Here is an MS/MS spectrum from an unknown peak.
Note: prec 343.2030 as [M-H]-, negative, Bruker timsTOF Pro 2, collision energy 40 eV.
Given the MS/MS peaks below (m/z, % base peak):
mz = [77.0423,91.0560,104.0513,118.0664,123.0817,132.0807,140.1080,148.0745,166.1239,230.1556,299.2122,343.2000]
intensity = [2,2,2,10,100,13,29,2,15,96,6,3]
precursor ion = C20H27N2O3-
fragments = 299.2122 C19H27N2O-; 166.1239 C10H16NO-; 140.1080 C8H14NO-; 132.0807 C9H10N-; 123.0817 C8H11O-; 118.0664 C8H8N-
neutral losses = CO2 (carbon dioxide) to 299.2122
formula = C20H28N2O3
rdbe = 8
smiles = O=C(O)c1ccc(CN2CCN(C(=O)CC3CCCCC3)CC2)cc1
